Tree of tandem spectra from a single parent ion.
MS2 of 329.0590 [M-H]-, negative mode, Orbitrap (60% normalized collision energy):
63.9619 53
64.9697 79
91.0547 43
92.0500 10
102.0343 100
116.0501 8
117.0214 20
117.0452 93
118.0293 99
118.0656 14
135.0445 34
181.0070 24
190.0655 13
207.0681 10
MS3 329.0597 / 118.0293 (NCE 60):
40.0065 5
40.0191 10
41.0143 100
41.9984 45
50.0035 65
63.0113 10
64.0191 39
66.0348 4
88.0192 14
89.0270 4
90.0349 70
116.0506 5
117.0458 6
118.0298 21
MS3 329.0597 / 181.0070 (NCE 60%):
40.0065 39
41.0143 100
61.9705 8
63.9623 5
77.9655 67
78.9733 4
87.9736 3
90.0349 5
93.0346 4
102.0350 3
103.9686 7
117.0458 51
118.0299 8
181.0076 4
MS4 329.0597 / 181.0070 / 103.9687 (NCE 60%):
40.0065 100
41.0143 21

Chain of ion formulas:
C16H13N2O4S-, minus C9H8O2 gives C7H5N2O2S-
FORMULA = C16H14N2O4S
SMILES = N#Cc1ccccc1S(=O)(=O)NCCc1cccc(C(=O)O)c1
